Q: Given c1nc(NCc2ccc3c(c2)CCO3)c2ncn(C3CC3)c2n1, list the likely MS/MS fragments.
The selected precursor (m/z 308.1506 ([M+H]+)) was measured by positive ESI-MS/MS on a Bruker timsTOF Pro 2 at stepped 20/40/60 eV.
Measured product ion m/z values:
peaks <- data.frame(peak_mz = c(77.039, 79.054, 103.055, 105.071, 133.066, 188.094, 308.151),
  intensity = c(5, 6, 5, 9, 100, 10, 8))
Collision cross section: 174.4
